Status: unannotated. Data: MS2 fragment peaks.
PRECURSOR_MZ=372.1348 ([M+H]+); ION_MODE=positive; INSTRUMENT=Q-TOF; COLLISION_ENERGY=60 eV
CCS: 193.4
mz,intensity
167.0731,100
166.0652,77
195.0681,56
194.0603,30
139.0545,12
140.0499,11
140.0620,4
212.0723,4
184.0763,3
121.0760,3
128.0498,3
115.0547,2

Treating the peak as [M+H]+ leaves a neutral of 372.1348 - 1.0073 = 371.1275 Da.
A 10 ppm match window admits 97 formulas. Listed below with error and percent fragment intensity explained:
C15H17N9OS -0.4 ppm, 100%
C22H17N3O3 +1.4 ppm, 100%
C19H18FN3O4 -1.6 ppm, 100%
C12H15F2N9O3 +2.5 ppm, 100%
Candidate C22H17N3O3 preferred (+1.4 ppm, RDBE 16); candidates such as C15H17N9OS achieve the same coverage only with more heteroatom kinds.
Consistent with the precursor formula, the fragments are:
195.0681 C13H9NO+, loss of C9H9N2O2
194.0603 C13H8NO+, loss of C9H10N2O2
167.0731 C12H9N+, loss of C10H9N2O3
166.0652 C12H8N+, loss of C10H10N2O3
140.0499 C10H6N+, loss of C12H12N2O3
121.0760 C7H9N2+, loss of C15H9NO3
Fragment-to-structure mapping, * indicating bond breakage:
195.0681 *c1cc(-c2ccco2)nc2ccccc12
194.0603 *c1cc(-c2ccco2)nc2ccccc12
Name: 2-(furan-2-yl)-N-[4-(methylcarbamoyl)phenyl]quinoline-4-carboxamide; Formula: C22H17N3O3; SMILES: CNC(=O)c1ccc(NC(=O)c2cc(-c3ccco3)nc3ccccc23)cc1
